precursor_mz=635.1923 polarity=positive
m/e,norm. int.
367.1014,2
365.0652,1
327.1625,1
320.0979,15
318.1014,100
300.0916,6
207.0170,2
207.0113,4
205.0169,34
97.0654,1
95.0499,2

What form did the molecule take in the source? [2M+H]+. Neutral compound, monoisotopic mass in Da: 317.0931. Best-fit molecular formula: C16H16ClN3O2. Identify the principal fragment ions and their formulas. 205.0169 C10H6ClN2O+. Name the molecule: {3-[1-(2-chlorophenyl)-1H-pyrazole-4-carbonyl]-3-azabicyclo[3.1.0]hexan-1-yl}methanol. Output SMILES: O=C(c1cnn(-c2ccccc2Cl)c1)N1CC2CC2(CO)C1. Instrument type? Bruker timsTOF Pro 2. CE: 40 eV. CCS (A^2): 249.1.
